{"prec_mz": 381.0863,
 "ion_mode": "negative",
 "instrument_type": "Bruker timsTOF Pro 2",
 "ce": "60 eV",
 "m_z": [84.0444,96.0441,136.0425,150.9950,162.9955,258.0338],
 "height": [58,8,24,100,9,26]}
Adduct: [M+HCOO]-
Formula: C16H17ClN2O4
Groups: amide; alcohol; benzene ring; piperidine; furan; aryl chloride
Smiles: NC(=O)CC1(O)CCCN(C(=O)c2cc3cc(Cl)ccc3o2)C1
